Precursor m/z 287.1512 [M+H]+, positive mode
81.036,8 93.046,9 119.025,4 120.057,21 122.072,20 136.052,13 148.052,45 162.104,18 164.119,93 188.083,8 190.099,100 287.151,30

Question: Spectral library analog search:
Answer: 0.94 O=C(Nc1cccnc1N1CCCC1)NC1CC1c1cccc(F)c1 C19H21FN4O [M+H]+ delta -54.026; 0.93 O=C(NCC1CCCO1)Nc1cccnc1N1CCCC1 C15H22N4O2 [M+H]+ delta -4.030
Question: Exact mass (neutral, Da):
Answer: 286.1430
Question: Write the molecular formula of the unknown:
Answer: C15H18N4O2
Question: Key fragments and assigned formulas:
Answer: 190.099 C10H12N3O+; 164.119 C9H14N3+; 162.104 C9H12N3+; 148.052 C7H6N3O+; 136.052 C6H6N3O+; 122.072 C6H8N3+; 120.057 C6H6N3+; 93.046 C5H5N2+
Question: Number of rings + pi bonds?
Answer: 9
Question: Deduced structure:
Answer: C1CCN(c2ncccc2NC(=O)NCc2ccoc2)C1
Question: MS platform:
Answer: Bruker timsTOF Pro 2
Question: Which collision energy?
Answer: 20/40/60 eV combined
Question: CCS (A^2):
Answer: 166.7
